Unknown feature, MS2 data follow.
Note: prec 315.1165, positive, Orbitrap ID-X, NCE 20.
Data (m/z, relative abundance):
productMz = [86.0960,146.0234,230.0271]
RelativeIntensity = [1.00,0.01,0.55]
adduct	[M+H]+
neutral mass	314.1089
precursor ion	C17H19N2O2S+
formula	C17H18N2O2S
smiles	c1ccc(C(=O)N2CCCCC2)c(NC(=O)c2cccs2)c1
